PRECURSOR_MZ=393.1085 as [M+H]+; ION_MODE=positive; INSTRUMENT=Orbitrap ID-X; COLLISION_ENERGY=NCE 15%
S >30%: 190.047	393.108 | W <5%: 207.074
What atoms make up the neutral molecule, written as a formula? C16H19F3N2O4S
Give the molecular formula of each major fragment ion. 190.047 C8H7F3NO+
Give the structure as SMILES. O=C(NCc1ccc(OCC(F)(F)F)nc1)C1CC12CCS(=O)(=O)CC2
